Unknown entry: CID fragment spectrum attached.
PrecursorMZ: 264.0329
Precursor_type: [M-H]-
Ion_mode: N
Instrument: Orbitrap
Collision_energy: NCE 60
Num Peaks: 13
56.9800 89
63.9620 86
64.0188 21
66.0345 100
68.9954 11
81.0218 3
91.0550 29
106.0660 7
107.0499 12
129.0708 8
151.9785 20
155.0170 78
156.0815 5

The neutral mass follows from [M-H]- as 264.0329 + 1.0073 = 265.0402 Da.
Formula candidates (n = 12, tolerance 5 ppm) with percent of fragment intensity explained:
C7H12ClN5O2S +0.6 ppm, 91%
C13H12FNS2 +2.5 ppm, 72%
C12H11NO4S -2.7 ppm, 93%
Result: C12H11NO4S (-2.7 ppm, RDBE 8). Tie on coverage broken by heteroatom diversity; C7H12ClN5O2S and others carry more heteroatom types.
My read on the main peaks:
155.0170 C7H7O2S-, loss of C5H3NO2
91.0550 C7H7-, loss of C5H3NO4S
81.0218 C4H3NO-, loss of C8H7O3S
66.0345 C4H4N-, loss of C8H6O4S
64.0188 C4H2N-, loss of C8H8O4S
63.9620 O2S-, loss of C12H10NO2
Substructures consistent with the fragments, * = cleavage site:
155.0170 *S(=O)(=O)c1ccc(C)cc1
91.0550 *c1ccc(C)cc1
66.0345 *c1ccn(*)c1
64.0188 *c1ccn(*)c1
Formula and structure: C12H11NO4S; Cc1ccc(S(=O)(=O)n2ccc(C(=O)O)c2)cc1
